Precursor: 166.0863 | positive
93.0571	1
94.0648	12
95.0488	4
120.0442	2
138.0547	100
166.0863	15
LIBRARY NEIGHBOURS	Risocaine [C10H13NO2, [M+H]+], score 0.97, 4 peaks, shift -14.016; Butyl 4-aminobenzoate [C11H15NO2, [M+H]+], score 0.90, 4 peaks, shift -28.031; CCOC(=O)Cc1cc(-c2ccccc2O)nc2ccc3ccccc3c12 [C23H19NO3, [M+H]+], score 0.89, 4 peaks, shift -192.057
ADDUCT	[M+H]+
NEUTRAL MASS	165.0790
FORMULA	C9H11NO2
CLASS	Benzoic acids and derivatives
SMILES	CCOC(=O)c1cccc(N)c1
NAME	Ethyl 3-aminobenzoate
INSTRUMENT	Orbitrap ID-X
COLLISION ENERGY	30% (normalized)
